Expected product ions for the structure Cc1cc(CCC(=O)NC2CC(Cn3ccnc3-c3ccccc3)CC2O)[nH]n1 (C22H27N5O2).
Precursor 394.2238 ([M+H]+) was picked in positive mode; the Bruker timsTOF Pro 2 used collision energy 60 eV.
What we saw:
INTENSE (30-100%): [109.0772 [C6H9N2+] / 145.0768 [C9H9N2+] / 95.0611 [C5H7N2+] / 136.0873 [C7H10N3+] / 137.0714 [C7H9N2O+]]
MODERATE (5-30%): [96.0816 [C6H10N+] / 119.0610 [C7H7N2+] / 104.0498 [C7H6N+]]
FAINT (0-5%): [79.0544 [C6H7+] / 77.0392 [C6H5+]]
CCS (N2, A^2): 185.3
